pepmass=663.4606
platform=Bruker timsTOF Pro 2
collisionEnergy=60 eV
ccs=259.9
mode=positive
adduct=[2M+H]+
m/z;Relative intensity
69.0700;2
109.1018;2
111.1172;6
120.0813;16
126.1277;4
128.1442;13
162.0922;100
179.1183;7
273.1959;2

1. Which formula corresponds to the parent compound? C19H29N3O2
2. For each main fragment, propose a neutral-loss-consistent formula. 162.0922 C10H12NO+; 128.1442 C8H18N+; 120.0813 C8H10N+
3. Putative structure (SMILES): CC(=O)NCc1cccc(CNC(=O)NCC2CCC(C)CC2)c1
